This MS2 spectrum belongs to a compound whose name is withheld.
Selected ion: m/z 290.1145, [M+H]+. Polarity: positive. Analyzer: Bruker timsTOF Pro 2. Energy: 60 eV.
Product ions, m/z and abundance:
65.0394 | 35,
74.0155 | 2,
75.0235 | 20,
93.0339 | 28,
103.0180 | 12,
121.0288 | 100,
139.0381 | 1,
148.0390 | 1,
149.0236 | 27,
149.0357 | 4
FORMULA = C14H15N3O4
SMILES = c1(C)nc(C(CC)NC(=O)c2cccc(C(=O)O)c2)no1
